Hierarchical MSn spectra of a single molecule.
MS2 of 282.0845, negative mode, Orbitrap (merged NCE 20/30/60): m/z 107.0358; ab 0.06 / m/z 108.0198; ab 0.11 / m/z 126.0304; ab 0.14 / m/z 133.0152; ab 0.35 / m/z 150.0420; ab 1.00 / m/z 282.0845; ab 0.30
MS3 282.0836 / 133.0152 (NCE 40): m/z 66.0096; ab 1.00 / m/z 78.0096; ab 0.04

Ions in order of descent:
C10H12N5O5-, minus C5H11NO4 gives C5HN4O-
Which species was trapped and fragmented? [M-H]-
Molecular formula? C10H13N5O5
Compound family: Nucleosides, nucleotides, and analogues / Purine nucleosides
Pathway, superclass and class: Carbohydrates > Nucleosides > Purine nucleos(t)ides
What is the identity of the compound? guanosine
Enter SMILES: Nc1nc(=O)c2ncn(C3OC(CO)C(O)C3O)c2[nH]1
